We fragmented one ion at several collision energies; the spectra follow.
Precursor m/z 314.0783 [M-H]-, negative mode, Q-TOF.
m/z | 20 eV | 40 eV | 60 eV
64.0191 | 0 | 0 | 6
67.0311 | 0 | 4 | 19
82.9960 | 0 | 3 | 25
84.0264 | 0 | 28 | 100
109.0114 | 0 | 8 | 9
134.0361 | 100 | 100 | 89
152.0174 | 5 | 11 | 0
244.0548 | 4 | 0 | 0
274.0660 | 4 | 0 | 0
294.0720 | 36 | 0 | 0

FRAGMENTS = 294.0720 C13H13FN3O2S-; 152.0174 C7H6NOS-; 134.0361 C6H4N3O-; 82.9960 C4H3S-
FORMULA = C13H15F2N3O2S
SMILES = O=C(NC(CCO)c1cccs1)c1ccnn1CC(F)F
